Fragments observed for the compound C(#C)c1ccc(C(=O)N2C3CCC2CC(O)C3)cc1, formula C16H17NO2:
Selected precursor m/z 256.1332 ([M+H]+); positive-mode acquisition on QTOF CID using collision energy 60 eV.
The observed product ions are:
74.016 ... 10 <C6H2+>
75.024 ... 35 <C6H3+>
77.040 ... 15 <C6H5+>
91.055 ... 8 <C7H7+>
101.039 ... 100 <C8H5+>
103.055 ... 6 <C8H7+>
128.050 ... 2 <C9H6N+>
CCS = 160.6
